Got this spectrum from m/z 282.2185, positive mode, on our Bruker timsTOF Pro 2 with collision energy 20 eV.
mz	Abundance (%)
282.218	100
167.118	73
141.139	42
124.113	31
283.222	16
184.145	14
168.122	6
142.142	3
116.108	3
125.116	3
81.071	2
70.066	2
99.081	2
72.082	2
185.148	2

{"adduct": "[M+H]+", "neutral_mass": "281.2103", "fragments": "184.145 C9H18N3O+, 167.118 C9H15N2O+, 141.139 C8H17N2+, 124.113 C8H14N+", "formula": "C15H27N3O2", "smiles": "CC(CO)(NC(=O)NC1CCN(C2CC2)CC1)C1CC1"}
